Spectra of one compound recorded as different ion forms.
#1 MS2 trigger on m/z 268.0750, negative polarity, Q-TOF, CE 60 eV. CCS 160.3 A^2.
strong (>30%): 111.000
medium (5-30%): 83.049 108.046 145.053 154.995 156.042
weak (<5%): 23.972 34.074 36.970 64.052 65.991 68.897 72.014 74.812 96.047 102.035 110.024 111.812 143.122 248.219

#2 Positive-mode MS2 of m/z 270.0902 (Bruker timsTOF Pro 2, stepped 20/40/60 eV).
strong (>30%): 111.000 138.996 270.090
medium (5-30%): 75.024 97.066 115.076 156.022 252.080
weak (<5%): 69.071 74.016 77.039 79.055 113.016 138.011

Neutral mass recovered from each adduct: 269.0823 from 268.0750 as [M-H]-, 269.0829 from 270.0902 as [M+H]+.
formula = C13H16ClNO3
fragments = from the [M+H]+ precursor, 252.080 C13H15ClNO2+; 156.022 C7H7ClNO+; 138.996 C7H4ClO+; 111.000 C6H4Cl+; 97.066 C6H9O+
smiles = O=C(NC1(CCO)CCOC1)c1ccc(Cl)cc1
